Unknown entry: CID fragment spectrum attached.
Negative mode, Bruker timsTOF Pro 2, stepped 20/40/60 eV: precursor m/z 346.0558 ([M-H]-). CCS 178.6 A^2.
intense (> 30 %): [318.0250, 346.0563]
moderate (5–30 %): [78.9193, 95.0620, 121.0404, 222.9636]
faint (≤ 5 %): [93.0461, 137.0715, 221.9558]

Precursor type [M-H]-; M(neutral) = 346.0558 + 1.0073 = 347.0631 Da.
Elemental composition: C16H18BrN3O, -0.7 ppm, RDBE 9.
Fragment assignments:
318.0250 C14H13BrN3O-, loss of ethylene (C2H4)
222.9636 C9H6BrNO-, loss of C7H11N2
121.0404 C6H5N2O-, loss of C10H12BrN
95.0620 C5H7N2-, loss of C11H10BrNO
78.9193 Br-, loss of C16H17N3O; bromide
Annotation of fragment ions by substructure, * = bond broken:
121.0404 *C(=O)Cc1cc(C)[nH]n1
95.0620 *Cc1cc(C)[nH]n1
Note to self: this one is Cc1cc(CC(=O)NC2(c3ccc(Br)cc3)CCC2)n[nH]1, C16H18BrN3O.
